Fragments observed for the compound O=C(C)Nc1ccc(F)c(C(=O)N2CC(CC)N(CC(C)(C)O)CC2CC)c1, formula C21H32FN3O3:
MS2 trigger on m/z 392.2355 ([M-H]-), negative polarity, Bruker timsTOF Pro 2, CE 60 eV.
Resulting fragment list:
-----
82.0297:8.7 "C4H4NO-"
90.0356:36.5
110.0417:100.0 "C6H5FN-"
132.0452:65.1 "C8H6NO-"
132.0493:11.7
136.0185:4.3
152.0524:37.0 "C8H7FNO-"
-----
Ion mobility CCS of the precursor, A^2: 190.0
